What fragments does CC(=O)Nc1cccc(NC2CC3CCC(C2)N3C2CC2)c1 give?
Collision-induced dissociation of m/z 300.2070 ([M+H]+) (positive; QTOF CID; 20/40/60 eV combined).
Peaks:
strong (>30%): 124.113 [C8H14N+] 300.207 [C18H26N3O+]
medium (5-30%): 68.050 [C4H6N+] 79.054 [C6H7+] 81.070 [C6H9+] 82.065 [C5H8N+]
weak (<5%): 91.054 [C7H7+] 108.082 [C7H10N+]
Ion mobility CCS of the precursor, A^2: 178.0
